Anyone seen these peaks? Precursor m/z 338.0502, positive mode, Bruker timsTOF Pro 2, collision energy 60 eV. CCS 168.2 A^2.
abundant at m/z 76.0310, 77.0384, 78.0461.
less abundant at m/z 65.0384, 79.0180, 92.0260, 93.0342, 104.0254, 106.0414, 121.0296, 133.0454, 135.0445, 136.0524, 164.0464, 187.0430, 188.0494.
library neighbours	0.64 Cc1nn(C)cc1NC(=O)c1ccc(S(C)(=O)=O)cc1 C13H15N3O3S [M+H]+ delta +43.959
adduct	[M+H-H2O]+
formula	C15H14FNO6S
fragments	78.0461 C6H6+, 77.0384 C6H5+, 76.0310 C6H4+
smiles	COc1cc(S(=O)(=O)Nc2ccccc2F)cc(C(=O)O)c1OC
